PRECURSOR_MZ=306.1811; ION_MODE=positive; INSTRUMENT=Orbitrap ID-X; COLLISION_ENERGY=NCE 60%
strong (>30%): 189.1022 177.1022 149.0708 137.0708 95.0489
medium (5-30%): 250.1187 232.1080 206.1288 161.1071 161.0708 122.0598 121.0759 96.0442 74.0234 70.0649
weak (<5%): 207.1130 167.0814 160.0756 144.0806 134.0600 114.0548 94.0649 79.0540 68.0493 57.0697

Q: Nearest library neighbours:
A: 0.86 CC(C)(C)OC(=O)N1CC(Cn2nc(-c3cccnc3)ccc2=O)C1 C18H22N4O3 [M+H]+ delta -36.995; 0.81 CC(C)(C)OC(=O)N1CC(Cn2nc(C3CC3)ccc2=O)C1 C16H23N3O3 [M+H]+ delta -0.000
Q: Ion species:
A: [M+H]+
Q: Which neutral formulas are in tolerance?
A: C14H25F2N3S (+0.3 ppm), C16H23N3O3 (-0.4 ppm), C9H23N9OS (-2.6 ppm), C11H23F4N3O2 (+3.9 ppm), C13H24FN3O4 (-4.1 ppm); 8 CHNOPSFCl formulas within 5 ppm
Q: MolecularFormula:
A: C16H23N3O3
Q: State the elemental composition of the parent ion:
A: C16H24N3O3+
Q: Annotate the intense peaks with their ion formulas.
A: 189.1022 C11H13N2O+, 177.1022 C10H13N2O+, 149.0708 C8H9N2O+
Q: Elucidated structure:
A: CC(C)(C)OC(=O)N1CC(Cn2nc3c(cc2=O)CCC3)C1
